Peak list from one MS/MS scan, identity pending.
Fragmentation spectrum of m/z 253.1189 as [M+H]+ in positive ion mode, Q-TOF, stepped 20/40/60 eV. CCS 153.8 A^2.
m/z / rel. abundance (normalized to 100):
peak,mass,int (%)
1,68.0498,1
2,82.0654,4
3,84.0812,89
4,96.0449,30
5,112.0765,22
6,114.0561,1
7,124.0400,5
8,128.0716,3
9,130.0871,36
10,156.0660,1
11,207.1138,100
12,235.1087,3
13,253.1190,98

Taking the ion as [M+H]+, the neutral mass is 253.1189 - 1.0073 = 252.1116 Da.
Mass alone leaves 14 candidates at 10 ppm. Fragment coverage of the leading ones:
C9H17FN2O5 -2.1 ppm, 54%
C12H16N2O4 +2.4 ppm, 100%
C7H17ClN6O2 +5.8 ppm, 88%
C10H13FN6O -7.4 ppm, 83%
Note: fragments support C12H16N2O4 best. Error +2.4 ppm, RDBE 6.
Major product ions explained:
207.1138 C11H15N2O2+, loss of formic acid (or H2O + CO) (CH2O2)
130.0871 C6H12NO2+, loss of C6H5NO2
112.0765 C6H10NO+, loss of C6H7NO3
96.0449 C5H6NO+, loss of C7H11NO3
84.0812 C5H10N+, loss of C7H7NO4
ID: c1c(CC(=O)N2CCC(C)(C(=O)O)C2)noc1C  FORMULA: C12H16N2O4
